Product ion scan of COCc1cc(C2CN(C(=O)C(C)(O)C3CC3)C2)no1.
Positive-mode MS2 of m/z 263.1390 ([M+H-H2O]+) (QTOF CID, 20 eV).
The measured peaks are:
strong, 30-100%	82.0291 [C4H4NO+]; 195.0772 [C9H11N2O3+]; 263.1393 [C14H19N2O3+]
medium, 5-30%	95.0498 [C6H7O+]; 135.0557 [C7H7N2O+]; 235.1434 [C13H19N2O2+]
weak, 0-5%	67.0544 [C5H7+]; 163.0511 [C8H7N2O2+]
Ion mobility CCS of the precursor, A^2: 162.7
